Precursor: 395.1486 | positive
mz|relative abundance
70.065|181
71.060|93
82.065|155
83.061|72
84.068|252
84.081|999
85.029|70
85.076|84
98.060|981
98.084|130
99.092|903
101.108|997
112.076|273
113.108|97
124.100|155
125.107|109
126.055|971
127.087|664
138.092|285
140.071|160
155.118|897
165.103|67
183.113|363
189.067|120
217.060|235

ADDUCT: [M+H]+
FORMULA: C18H23ClN4O4
FRAGMENTS: 155.118 C8H15N2O+, 101.108 C5H13N2+, 99.092 C5H11N2+, 98.060 C5H8NO+, 84.081 C5H10N+
SMILES: COc1c(Cl)cc(-c2noc(CCC(=O)N3CCNC(C)C3)n2)cc1OC
INSTRUMENT: Bruker timsTOF Pro 2
COLLISION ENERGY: 60 eV
CCS: 187.0
